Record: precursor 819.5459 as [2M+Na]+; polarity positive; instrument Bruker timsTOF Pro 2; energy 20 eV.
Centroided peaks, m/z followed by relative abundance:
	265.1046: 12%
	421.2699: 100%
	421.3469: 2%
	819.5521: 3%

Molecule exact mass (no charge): 398.2794
Identify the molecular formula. C22H34N6O
Putative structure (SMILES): CN(C)CCN(C(=O)Nc1cc(C(C)(C)C)nn1-c1ccccn1)C1CCCC1
